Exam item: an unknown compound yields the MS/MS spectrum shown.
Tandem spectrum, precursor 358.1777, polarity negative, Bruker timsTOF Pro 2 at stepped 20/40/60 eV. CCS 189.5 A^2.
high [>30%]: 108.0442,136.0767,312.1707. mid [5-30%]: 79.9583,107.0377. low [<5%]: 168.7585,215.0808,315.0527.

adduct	[M+HCOO]-
formula	C18H23N3O2
smiles	CCOc1cccc(CC(=O)NC(C)CNc2ccccc2)n1
